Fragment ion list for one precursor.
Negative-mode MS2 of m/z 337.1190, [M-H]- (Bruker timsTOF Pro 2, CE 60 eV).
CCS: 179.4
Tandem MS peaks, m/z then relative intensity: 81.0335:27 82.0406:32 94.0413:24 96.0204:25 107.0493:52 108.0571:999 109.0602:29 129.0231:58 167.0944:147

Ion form [M-H]-; neutral M computed as 337.1190 + 1.0073 = 338.1263.
Elemental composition C14H19ClN6O2 (+1.4 ppm, RDBE 8), picked from 72 formulas within 10 ppm.
Explained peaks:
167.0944 C7H11N4O-, loss of C7H7ClN2O
129.0231 C5H6ClN2-, loss of C9H12N4O2
108.0571 C5H6N3-, loss of C9H12ClN3O2
82.0406 C3H4N3-, loss of C11H14ClN3O2
We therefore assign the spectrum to Cc1nn(CC(=O)NCC2CCC(c3ncn[nH]3)O2)c(C)c1Cl, a compound of formula C14H19ClN6O2.
